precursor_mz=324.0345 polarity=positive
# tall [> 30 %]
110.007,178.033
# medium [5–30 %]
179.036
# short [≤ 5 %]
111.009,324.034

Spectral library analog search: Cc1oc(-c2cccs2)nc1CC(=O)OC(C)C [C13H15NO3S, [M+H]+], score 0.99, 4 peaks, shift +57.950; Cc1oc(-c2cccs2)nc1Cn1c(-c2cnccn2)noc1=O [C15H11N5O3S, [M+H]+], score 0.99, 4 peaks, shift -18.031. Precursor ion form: [M+H]+. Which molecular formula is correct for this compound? C12H12F3NO2S2. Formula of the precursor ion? C12H13F3NO2S2+. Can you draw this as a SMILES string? Cc1oc(-c2ccsc2)nc1CSCC(O)C(F)(F)F. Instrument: Bruker timsTOF Pro 2. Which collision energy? stepped 20/40/60 eV.
